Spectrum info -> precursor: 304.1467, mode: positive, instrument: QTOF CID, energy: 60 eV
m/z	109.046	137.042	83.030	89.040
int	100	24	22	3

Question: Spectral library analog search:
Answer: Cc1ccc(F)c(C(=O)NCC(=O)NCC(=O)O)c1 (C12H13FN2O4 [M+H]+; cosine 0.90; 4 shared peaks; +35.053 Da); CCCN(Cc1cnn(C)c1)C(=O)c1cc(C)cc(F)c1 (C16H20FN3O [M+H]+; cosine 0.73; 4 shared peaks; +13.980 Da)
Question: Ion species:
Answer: [M+H]+
Question: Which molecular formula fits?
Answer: C16H18FN3O2
Question: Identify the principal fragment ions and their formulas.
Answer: 109.046 C7H6F+
Question: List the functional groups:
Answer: amide; benzene ring; piperidine; aryl fluoride
Question: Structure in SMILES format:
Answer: N1(C(=O)c2ccc(C)c(F)c2)CCCC(c2nc(C)no2)C1
Question: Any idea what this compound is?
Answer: 1-(3-fluoro-4-methylbenzoyl)-3-(3-methyl-1,2,4-oxadiazol-5-yl)piperidine
